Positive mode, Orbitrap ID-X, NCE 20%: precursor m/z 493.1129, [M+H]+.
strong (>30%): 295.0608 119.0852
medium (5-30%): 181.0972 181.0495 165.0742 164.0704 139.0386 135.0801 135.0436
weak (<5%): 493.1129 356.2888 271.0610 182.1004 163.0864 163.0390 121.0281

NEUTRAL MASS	492.1056
FORMULA	C26H20O10
FRAGMENTS	295.0608 C17H11O5+; 181.0495 C9H9O4+; 135.0436 C8H7O2+
RDBE	17
SMILES	O=C(C=Cc1ccc(O)c2oc(-c3ccc(O)c(O)c3)cc12)OC(Cc1ccc(O)c(O)c1)C(=O)O
NAME	Salvianolic acid C
MAIN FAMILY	Lamiaceae
